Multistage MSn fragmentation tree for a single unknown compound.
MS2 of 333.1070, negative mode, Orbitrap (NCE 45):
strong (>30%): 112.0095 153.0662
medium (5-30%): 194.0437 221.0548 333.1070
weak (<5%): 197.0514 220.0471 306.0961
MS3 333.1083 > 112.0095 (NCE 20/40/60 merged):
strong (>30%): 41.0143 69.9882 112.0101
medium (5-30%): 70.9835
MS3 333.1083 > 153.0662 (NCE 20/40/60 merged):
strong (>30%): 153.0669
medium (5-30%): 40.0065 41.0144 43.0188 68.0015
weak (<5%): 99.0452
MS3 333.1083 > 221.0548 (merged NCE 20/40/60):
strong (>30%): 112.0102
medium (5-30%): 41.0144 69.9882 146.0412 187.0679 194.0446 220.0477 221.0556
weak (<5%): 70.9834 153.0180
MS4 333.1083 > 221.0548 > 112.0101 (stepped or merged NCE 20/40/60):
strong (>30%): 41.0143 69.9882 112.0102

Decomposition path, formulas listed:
C17H18FN2O2S- -(C13H14FO2)-> C4H4N2S-
C17H18FN2O2S- -(C6H8O2)-> C11H10FN2S- -(C7H6F)-> C4H4N2S-
Adduct: [M-H]-
Molecular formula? C17H19FN2O2S
Can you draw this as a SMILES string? C(c1ccc(F)cc1)c1sc(NC(=O)C2CCCOC2)nc1C
